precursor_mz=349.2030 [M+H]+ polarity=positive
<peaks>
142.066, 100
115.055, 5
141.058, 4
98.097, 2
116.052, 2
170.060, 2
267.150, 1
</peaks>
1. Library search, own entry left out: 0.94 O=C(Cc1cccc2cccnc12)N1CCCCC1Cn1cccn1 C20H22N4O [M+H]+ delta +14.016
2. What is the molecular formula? C21H24N4O
3. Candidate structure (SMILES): Cc1cnn(CC2CCCCN2C(=O)Cc2cccc3cccnc23)c1
4. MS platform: Bruker timsTOF Pro 2
5. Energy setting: 60 eV
6. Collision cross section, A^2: 180.0
